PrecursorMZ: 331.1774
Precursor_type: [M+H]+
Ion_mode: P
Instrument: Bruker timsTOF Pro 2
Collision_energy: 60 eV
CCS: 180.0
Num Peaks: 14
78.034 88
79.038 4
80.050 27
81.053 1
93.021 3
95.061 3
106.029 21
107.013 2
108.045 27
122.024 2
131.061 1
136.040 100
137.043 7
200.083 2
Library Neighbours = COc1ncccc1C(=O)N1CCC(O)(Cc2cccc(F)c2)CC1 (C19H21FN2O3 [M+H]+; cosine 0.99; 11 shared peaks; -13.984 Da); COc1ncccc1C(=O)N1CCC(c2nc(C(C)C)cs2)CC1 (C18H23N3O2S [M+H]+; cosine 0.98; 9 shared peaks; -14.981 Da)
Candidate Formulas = C17H22N4O3 (+2.8 ppm), C11H24F2N4O5 (-4.1 ppm), C14H26ClF3N2O (+4.7 ppm), C12H28F2N4S2 (-6.7 ppm), C17H25ClF2N2 (+8.1 ppm); 37 CHNOPSFCl formulas within 10 ppm
Formula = C17H22N4O3
Fragments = 136.040 C7H6NO2+, 108.045 C6H6NO+, 106.029 C6H4NO+, 80.050 C5H6N+, 78.034 C5H4N+
Smiles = COCC1CN(C(=O)c2cccnc2OC)CC1c1cnn(C)c1
